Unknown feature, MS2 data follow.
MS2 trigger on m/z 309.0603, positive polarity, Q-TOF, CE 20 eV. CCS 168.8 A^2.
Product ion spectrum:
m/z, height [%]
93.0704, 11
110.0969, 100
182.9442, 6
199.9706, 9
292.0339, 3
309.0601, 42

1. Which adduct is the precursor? [M+H]+
2. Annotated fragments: 292.0339 C14H15BrNO+; 199.9706 C7H7BrNO+; 182.9442 C7H4BrO+; 110.0969 C7H12N+; 93.0704 C7H9+
3. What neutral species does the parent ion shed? H3N (ammonia) to 292.0339
4. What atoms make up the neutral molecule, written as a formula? C14H17BrN2O
5. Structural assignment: O=C(NC1CC2CCC1NC2)c1ccccc1Br
6. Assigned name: N-{2-azabicyclo[2.2.2]octan-6-yl}-2-bromobenzamide
